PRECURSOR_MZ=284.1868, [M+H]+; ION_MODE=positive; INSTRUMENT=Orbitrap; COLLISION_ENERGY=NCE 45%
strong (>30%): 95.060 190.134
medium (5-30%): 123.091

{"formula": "C16H21N5", "fragments": "190.134 C11H16N3+; 95.060 C5H7N2+", "smiles": "CN(Cc1cn[nH]c1C)c1nc(C2CC2)nc2c1CCC2"}
